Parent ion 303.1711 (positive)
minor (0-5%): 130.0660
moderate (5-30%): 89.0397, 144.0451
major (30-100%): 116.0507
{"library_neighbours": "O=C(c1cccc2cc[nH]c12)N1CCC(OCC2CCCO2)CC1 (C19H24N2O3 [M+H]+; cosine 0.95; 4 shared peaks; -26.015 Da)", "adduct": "[M+H]+", "candidate_formulas": "C17H22N2O3 (+2.6 ppm), C15H24F2N2S (+3.3 ppm), C15H19FN6 (-5.6 ppm), C17H25ClF2 (+8.4 ppm), C14H26N2O3S (-8.6 ppm); 21 CHNOPSFCl formulas within 10 ppm", "formula": "C17H22N2O3", "groups": "amide, methoxy, benzene ring, indole, morpholine", "smiles": "c1c[nH]c2ccc(C(=O)N3CC(COC)OC(C)(C)C3)cc12", "instrument": "Bruker timsTOF Pro 2", "collision_energy": "60 eV", "ccs": "172.4"}
